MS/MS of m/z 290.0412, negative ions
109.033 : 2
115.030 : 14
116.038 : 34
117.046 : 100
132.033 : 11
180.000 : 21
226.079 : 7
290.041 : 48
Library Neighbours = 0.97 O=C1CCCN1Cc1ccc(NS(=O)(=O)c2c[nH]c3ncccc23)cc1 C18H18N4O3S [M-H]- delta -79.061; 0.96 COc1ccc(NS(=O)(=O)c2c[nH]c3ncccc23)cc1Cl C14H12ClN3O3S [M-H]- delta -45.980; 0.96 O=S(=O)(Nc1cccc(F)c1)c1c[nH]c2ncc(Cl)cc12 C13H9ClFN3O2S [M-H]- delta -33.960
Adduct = [M-H]-
Candidate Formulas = C13H10FN3O2S (+2.4 ppm), C13H13N3OS2 (-5.2 ppm), C6H15Cl2N5O4 (-5.6 ppm); 47 CHNOPSFCl formulas within 10 ppm
Formula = C13H10FN3O2S
Rdbe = 10
Groups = aniline nitrogen; sulfonamide; benzene ring; pyridine; aryl fluoride
Smiles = O=S(=O)(Nc1ccc(F)cc1)c1c[nH]c2ncccc12
Instrument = Bruker timsTOF Pro 2
Collision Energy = 20/40/60 eV combined
Ccs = 156.5
